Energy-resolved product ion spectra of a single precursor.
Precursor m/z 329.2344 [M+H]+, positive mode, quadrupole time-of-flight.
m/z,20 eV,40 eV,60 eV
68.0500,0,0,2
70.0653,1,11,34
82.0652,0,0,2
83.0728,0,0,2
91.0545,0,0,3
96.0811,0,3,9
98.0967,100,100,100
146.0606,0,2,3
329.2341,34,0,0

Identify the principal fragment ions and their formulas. 98.0967 C6H12N+; 70.0653 C4H8N+
Predicted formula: C19H28N4O
In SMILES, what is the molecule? COc1ccc(CN2CCN(C3CCCN(C)C3)CC2)cc1C#N
So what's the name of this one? 2-methoxy-5-{[4-(1-methylpiperidin-3-yl)piperazin-1-yl]methyl}benzonitrile
